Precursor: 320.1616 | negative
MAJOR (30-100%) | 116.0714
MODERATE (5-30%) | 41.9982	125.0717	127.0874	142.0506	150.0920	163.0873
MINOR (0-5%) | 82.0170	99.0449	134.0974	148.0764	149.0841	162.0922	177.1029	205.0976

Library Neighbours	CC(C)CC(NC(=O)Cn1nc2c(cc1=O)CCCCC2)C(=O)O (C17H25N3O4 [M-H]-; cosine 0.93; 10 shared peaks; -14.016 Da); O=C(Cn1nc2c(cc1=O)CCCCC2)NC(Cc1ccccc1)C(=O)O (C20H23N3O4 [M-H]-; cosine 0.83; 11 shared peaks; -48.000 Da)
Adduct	[M-H]-
Candidate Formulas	C16H23N3O4 (+0.1 ppm), C9H23N9O2S (-2.1 ppm), C10H24N7O3P (+3.3 ppm), C9H20F5N7 (-3.6 ppm); 13 CHNOPSFCl formulas within 5 ppm
Formula	C16H23N3O4
Diagnostic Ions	41.9982 = cyanate
Smiles	CC(C)C(NC(=O)Cn1nc2c(cc1=O)CCCCC2)C(=O)O
Instrument	Orbitrap ID-X
Collision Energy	NCE 45%
